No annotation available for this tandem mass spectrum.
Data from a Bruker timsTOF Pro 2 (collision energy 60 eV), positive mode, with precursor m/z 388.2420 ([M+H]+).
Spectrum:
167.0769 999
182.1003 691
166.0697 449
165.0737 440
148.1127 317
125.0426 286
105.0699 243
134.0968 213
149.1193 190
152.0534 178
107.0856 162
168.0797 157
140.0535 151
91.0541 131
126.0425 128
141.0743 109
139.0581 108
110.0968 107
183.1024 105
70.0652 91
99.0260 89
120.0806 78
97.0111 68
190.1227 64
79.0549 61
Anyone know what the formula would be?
C22H33N3OS
Assigned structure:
c1(C(C)NCc2ccccc2CN2CCC(O)C2)sc(C(C)(C)C)nc1C
